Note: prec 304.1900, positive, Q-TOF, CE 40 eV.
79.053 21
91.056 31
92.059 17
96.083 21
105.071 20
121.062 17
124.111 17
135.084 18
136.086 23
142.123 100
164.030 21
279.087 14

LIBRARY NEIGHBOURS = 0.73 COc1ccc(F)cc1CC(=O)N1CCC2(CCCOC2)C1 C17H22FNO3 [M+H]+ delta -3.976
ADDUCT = [M+H]+
CANDIDATE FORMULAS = C16H27F2NS (-1.7 ppm), C18H25NO3 (-2.4 ppm), C11H25N7OS (-4.6 ppm); 13 CHNOPSFCl formulas within 10 ppm
FORMULA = C18H25NO3
DIAGNOSTIC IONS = 91.056 = benzyl/tropylium
SMILES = C1CCC(C2CCCN2C(=O)CCc2ccccc2OC)O1
